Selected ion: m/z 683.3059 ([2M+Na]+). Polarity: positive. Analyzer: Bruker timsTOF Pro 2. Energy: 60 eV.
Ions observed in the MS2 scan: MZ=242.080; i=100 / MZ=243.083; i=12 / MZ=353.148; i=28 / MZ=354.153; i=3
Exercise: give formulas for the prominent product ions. 353.148 C18H22N2NaO4+, 242.080 C12H13NNaO3+. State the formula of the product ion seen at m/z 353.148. C18H22N2NaO4+. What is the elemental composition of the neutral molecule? C18H22N2O4. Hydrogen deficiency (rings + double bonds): 9. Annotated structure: O=C1Nc2ccccc2CC1CCC(=O)N1CCCCC1C(=O)O.
